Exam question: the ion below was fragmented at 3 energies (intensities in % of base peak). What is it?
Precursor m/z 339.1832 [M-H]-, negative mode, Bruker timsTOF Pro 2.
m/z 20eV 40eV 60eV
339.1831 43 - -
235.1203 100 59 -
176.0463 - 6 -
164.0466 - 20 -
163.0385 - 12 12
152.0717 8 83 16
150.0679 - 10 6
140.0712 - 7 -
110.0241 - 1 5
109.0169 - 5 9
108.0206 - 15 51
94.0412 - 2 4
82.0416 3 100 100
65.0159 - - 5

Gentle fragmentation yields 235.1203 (C11H15N4O2-) as the main ion, while stronger fragmentation makes 82.0416 (C3H4N3-) the main ion.
Q: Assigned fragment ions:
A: 235.1203 C11H15N4O2-; 164.0466 C7H6N3O2-; 163.0385 C7H5N3O2-; 152.0717 C8H10NO2-; 108.0206 C4H2N3O-; 82.0416 C3H4N3-
Q: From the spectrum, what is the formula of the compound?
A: C19H24N4O2
Q: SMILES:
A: CC(C)N1CC(C(=O)Nc2ccnn2CCc2ccccc2)CC1=O
